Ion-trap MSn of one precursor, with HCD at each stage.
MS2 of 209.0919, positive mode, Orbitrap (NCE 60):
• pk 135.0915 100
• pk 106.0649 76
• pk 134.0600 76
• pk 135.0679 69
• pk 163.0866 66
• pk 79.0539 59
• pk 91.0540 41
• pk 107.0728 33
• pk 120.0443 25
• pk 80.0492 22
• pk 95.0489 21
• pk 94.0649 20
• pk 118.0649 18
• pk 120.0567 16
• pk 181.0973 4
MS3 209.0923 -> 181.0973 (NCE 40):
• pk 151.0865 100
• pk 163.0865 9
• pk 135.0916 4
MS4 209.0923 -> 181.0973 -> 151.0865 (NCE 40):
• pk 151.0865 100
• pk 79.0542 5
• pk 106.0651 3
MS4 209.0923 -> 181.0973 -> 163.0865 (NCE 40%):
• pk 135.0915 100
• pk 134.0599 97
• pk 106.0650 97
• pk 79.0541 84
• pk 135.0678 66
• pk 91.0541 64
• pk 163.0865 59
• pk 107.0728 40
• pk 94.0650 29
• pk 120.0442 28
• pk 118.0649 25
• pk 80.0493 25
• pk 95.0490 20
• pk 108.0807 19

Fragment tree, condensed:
C10H13N2O3+ -(CO)-> C9H13N2O2+ -(CH2O)-> C8H11N2O+
C10H13N2O3+ -(CO)-> C9H13N2O2+ -(H2O)-> C9H11N2O+
adduct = [M+H]+
formula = C10H12N2O3
smiles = C(=O)(O)Cn1ncc2c(c1=O)CCCC2
